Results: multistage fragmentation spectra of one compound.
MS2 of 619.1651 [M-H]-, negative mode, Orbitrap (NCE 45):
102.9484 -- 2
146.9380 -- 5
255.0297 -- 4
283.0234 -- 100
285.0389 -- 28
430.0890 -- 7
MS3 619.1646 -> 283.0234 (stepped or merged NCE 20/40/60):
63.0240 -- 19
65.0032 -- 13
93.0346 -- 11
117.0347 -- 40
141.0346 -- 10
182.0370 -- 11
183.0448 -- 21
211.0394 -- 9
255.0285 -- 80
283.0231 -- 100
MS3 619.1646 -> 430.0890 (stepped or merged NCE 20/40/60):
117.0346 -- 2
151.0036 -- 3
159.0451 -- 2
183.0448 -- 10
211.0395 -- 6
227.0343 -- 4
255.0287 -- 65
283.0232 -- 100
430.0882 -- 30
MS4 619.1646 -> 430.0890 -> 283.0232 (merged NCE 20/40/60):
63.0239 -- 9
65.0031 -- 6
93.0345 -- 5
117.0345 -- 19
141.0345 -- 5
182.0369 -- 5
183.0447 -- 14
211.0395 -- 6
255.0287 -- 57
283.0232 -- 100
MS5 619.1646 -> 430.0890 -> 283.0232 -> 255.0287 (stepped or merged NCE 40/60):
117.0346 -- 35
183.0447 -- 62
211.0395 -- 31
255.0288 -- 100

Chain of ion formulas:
C29H31O15- -(C14H24O9)-> C15H7O6-
C29H31O15- -(C8H13O5)-> C21H18O10- -(C6H11O4)-> C15H7O6- -(CO)-> C14H7O5-
{"formula": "C29H32O15", "smiles": "CC(=O)OC1C(O)C(C)OC(Oc2c(-c3ccc(O)cc3)oc3cc(OC4OC(C)C(O)C(O)C4O)cc(O)c3c2=O)C1O"}
